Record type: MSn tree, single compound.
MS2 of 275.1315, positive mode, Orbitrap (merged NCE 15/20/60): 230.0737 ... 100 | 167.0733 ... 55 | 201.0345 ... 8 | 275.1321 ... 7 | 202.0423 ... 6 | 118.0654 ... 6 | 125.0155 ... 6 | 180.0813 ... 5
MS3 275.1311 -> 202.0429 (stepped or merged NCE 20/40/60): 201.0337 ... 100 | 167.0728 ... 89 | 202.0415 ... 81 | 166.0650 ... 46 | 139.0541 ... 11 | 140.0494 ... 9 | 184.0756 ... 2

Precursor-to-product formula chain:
C16H20ClN2+ -(C4H11N)-> C12H9ClN+
1. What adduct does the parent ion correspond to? [M+H]+
2. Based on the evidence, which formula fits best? C16H19ClN2
3. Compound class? Pheniramines
4. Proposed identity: Dexchlorpheniramine
5. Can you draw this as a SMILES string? CN(C)CCC(c1ccc(Cl)cc1)c1ccccn1
